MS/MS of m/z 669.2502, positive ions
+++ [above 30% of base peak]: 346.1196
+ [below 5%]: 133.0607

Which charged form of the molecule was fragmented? [2M+Na]+
Empirical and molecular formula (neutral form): C15H21N3O3S
Precursor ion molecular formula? C30H42N6NaO6S2+
Main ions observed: 346.1196 C15H21N3NaO3S+
Predicted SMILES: Cc1n[nH]c(NS(=O)(=O)c2ccc(OCC(C)C)cc2)c1C
MS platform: Bruker timsTOF Pro 2
Which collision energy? 40 eV
Collision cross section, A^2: 273.2
